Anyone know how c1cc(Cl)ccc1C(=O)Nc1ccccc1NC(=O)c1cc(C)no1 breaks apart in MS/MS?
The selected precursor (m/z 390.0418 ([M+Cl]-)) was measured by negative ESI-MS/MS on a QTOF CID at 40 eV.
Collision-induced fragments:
271.028;100.0
227.039;48.1
241.051;17.3
191.063;7.7
227.045;7.7
Collision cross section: 190.9
